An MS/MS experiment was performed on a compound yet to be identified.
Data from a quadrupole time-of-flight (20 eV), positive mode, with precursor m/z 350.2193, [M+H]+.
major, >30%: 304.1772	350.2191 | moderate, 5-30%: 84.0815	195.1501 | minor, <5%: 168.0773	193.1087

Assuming [M+H]+, what neutral mass results? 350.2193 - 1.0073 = 349.2120 Da.
19 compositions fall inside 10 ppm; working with C17H27N5O3 (+1.8 ppm; RDBE 7).
Product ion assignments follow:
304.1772 C15H22N5O2+, loss of ethanol (C2H6O)
195.1501 C11H19N2O+, loss of C6H9N3O2
168.0773 C7H10N3O2+, loss of C10H18N2O
84.0815 C5H10N+, loss of C12H18N4O3; tetrahydropyridinium (piperidine type)
For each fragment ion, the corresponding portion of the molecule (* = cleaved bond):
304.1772 *C(=O)c1ncn(C2CCN(C(=O)NC3CCCC3)CC2)c1N
195.1501 *C1CCN(C(=O)NC2CCCC2)CC1
168.0773 *C(*)n1cnc(C(=O)OCC)c1N
84.0815 *NC1CCCC1
Output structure CCOC(=O)c1ncn(C2CCN(C(=O)NC3CCCC3)CC2)c1N, formula C17H27N5O3.
